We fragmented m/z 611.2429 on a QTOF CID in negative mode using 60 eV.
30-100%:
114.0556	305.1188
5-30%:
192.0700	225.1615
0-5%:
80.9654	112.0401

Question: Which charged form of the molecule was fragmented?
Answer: [2M-H]-
Question: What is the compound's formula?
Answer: C12H22N2O5S
Question: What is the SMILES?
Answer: CC1(C)CC(NS(=O)(=O)N2CCCC2C(=O)O)CCO1
